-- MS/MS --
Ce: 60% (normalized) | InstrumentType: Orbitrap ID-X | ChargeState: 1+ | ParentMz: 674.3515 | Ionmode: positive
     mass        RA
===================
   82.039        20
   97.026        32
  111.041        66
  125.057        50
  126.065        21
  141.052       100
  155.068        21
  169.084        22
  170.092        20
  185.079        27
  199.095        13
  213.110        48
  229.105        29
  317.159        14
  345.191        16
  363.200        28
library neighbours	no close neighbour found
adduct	[M+Na]+
formula	C34H53NO11
fragments	363.200 C15H32NaO8+, 229.105 C9H18NaO5+, 213.110 C9H18NaO4+, 185.079 C7H14NaO4+, 141.052 C5H10NaO3+, 125.057 C5H10NaO2+, 111.041 C4H8NaO2+, 97.026 C3H6NaO2+
class	Benzenoids / Phenanthrenes and derivatives
name	Naloxegol
smiles	O(CCOCCOC)CCOCCOCCOCCOCCOC1CCC2(O)C3Cc4ccc(O)c5c4C2(CCN3CC=C)C1O5
